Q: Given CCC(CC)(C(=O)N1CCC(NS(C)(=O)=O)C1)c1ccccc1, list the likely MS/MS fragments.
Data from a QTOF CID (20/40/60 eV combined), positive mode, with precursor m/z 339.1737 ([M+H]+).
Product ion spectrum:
small [up to 5%]: 77.0398 [C6H5+]	79.0553 [C6H7+]. medium [5 to 30%]: 103.0554	165.0700	339.1745 [C17H27N2O3S+]. large [over 30%]: 91.0553	105.0707	147.1176 [C11H15+].
